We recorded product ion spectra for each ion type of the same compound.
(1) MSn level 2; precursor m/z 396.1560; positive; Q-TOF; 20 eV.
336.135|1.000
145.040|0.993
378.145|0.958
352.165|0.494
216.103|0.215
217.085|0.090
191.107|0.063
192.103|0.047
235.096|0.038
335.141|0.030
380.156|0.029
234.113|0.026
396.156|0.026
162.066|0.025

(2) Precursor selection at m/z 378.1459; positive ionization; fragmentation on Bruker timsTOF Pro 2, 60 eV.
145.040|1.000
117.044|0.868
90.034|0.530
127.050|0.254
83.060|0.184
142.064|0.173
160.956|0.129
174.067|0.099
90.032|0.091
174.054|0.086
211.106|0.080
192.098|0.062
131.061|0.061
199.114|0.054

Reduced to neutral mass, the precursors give 395.1487 from 396.1560 as [M+H]+, 395.1492 from 378.1459 as [M+H-H2O]+.
Elemental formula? C21H21N3O5. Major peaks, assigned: from the [M+H]+ precursor, 378.145 C21H20N3O4+, 352.165 C20H22N3O3+, 336.135 C19H18N3O3+, 216.103 C13H14NO2+, 145.040 C8H5N2O+. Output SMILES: COc1cc2c(cc1OC)C(CC(=O)O)N(C(=O)c1cccc3cn[nH]c13)CC2.
